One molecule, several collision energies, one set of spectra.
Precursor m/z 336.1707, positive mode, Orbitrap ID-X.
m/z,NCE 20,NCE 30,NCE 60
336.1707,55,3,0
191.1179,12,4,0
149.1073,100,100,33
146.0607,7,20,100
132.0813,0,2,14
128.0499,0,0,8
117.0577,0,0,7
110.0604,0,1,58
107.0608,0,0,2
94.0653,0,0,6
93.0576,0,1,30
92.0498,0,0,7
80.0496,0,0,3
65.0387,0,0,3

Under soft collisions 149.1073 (C9H13N2+) leads; under hard collisions 146.0607 (C9H8NO+) leads.
adduct	[M+H]+
fragments	191.1179 C11H15N2O+; 149.1073 C9H13N2+; 146.0607 C9H8NO+; 132.0813 C9H10N+; 110.0604 C6H8NO+; 93.0576 C6H7N+
formula	C20H21N3O2
smiles	O=C1CC(CC(=O)N(Cc2ccccn2)C2CC2)c2ccccc2N1
